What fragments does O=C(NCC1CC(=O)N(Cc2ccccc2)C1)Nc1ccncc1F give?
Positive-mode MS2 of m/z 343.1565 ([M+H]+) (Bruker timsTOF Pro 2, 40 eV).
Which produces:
91.055,640 [C7H7+]; 96.024,29 [C5H3FN+]; 113.051,999 [C5H6FN2+]; 139.031,675 [C6H4FN2O+]; 205.134,32 [C12H17N2O+]
CCS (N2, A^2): 176.0
